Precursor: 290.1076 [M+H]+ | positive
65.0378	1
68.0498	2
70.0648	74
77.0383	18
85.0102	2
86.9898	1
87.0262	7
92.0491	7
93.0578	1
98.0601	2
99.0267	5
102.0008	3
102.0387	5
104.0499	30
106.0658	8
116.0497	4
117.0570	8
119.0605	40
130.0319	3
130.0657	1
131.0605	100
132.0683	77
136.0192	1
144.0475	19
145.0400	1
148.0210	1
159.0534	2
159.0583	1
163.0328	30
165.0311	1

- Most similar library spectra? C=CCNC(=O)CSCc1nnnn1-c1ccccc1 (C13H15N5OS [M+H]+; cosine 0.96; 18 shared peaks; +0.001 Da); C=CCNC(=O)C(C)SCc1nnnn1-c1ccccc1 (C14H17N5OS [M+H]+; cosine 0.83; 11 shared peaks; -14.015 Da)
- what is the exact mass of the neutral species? 289.0997
- Candidate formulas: C13H15N5OS (+2.0 ppm), C9H15N5O6 (-6.6 ppm), C7H20ClN5O3S (+9.6 ppm); 34 CHNOPSFCl formulas within 10 ppm
- Molecular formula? C13H15N5OS
- Mass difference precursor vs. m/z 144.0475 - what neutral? C7H6N4
- What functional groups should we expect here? amide, thioether, benzene ring
- Deduced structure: O=C(CSCc1nnnn1-c1ccccc1)NC1CC1
- Instrument: Bruker timsTOF Pro 2
- Which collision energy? 40 eV
- Collision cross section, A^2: 167.2
